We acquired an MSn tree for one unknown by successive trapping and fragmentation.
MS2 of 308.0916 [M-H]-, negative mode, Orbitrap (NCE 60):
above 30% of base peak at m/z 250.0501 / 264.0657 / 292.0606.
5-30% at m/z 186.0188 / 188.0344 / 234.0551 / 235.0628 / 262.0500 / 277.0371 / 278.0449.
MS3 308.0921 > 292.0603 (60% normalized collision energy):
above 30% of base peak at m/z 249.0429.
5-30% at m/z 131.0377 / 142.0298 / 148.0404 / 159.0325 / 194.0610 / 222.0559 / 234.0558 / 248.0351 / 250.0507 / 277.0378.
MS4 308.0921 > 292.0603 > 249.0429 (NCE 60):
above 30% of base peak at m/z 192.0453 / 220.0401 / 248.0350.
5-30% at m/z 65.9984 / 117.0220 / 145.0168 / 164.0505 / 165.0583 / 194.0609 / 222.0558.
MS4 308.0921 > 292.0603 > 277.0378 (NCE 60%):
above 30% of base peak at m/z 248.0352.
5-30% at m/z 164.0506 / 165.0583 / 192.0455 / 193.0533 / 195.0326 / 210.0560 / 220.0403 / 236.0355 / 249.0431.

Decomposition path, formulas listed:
C18H14NO4- -(CH4)-> C17H10NO4- -(C2H3O)-> C15H7NO3-
C18H14NO4- -(CH4)-> C17H10NO4- -(CH3)-> C16H7NO4-
formula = C18H15NO4
smiles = c1(OC)cc(OC)c2c(=O)c(C(=O)c3ccccc3)c[nH]c2c1
